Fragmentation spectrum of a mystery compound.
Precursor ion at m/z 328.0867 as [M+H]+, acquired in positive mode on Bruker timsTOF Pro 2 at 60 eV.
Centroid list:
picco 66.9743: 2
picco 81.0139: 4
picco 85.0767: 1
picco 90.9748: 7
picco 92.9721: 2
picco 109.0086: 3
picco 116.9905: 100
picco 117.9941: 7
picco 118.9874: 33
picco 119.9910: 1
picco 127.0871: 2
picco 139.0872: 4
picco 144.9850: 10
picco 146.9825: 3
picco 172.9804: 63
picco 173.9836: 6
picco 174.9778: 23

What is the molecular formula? C14H15ClFN3O3. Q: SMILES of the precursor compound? CC(C)c1noc(CCNC(=O)c2cc(F)cc(Cl)c2O)n1.
